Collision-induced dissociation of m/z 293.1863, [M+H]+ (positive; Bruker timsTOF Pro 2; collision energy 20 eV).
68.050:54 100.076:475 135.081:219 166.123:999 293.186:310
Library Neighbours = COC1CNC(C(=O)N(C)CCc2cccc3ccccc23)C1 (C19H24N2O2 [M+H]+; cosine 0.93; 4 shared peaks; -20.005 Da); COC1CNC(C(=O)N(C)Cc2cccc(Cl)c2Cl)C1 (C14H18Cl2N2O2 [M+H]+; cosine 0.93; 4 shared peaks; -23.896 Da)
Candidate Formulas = C16H24N2O3 (+1.1 ppm), C9H24N8OS (-1.2 ppm), C15H29ClO3 (-5.1 ppm), C14H21FN6 (-7.4 ppm), C14H23F3N2O (+9.5 ppm); 13 CHNOPSFCl formulas within 10 ppm
Formula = C16H24N2O3
Smiles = O=C(C1CC(OC)CN1)N(C)CCc1ccccc1OC
